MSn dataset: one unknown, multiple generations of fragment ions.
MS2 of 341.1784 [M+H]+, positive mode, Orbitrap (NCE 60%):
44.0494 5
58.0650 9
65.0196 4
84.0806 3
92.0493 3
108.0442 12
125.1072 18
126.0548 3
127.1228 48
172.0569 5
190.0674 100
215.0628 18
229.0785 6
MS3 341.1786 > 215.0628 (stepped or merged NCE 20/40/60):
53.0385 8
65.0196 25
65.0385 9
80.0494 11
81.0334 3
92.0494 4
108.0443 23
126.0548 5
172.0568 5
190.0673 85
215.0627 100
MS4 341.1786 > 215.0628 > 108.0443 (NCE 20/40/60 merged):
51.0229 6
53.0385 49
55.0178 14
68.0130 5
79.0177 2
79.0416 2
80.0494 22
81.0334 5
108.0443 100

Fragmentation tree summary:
C16H23F2N4O2+ -(C7H14N2)-> C9H9F2N2O2+ -(C3H3F2NO)-> C6H6NO+
1. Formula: C16H22F2N4O2
2. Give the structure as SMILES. C1C2CN(C(=O)NCc3cc(OCC(F)F)ccn3)CC2CN1C
